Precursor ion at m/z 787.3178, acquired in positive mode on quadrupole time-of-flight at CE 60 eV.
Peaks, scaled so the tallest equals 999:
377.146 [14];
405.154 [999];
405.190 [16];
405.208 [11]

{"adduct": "[2M+Na]+", "neutral_mass": "382.1641", "formula": "C20H22N4O4", "precursor_ion": "C40H44N8NaO8+", "rdbe": "12"}
